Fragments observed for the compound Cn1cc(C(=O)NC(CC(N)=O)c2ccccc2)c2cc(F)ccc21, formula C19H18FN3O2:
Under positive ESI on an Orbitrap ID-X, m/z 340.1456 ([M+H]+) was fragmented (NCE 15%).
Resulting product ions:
176.051 (999), 193.077 (69), 281.109 (108), 323.119 (327), 340.145 (31)
